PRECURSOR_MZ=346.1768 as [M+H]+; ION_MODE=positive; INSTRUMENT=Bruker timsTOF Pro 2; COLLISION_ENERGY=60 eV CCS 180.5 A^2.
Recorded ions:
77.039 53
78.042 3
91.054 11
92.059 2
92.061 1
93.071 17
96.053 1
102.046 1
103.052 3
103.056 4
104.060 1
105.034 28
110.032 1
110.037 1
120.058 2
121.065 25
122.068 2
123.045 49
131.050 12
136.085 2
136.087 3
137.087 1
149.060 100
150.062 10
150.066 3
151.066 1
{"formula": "C18H23N3O4", "smiles": "Cc1noc(C(NCc2ccc3c(c2)OCCO3)C2CCOCC2)n1"}
